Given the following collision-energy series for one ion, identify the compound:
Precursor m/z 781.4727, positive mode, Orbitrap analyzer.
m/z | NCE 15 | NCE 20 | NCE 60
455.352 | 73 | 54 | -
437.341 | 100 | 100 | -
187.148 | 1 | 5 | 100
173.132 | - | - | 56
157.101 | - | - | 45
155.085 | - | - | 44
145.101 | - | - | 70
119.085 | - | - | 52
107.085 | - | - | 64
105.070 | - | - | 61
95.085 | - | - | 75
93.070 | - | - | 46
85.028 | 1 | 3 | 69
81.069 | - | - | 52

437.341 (C30H45O2+) rules the low-energy spectrum, and 187.148 (C14H19+) rules the high-energy one.
Ionized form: [M+H]+. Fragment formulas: 455.352 C30H47O3+; 437.341 C30H45O2+; 187.148 C14H19+; 173.132 C13H17+; 157.101 C12H13+; 155.085 C12H11+; 145.101 C11H13+; 119.085 C9H11+. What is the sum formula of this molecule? C42H68O13. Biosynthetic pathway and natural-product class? Terpenoids; Triterpenoids; Oleanane triterpenoids. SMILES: CC1OC(OC2CCC3(C)C(CCC4(C)C3C=CC3=C5CC(C)(C)CCC5(CO)C(O)CC34C)C2(C)CO)C(O)C(OC2OC(CO)C(O)C(O)C2O)C1O. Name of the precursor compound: saikosaponin B.
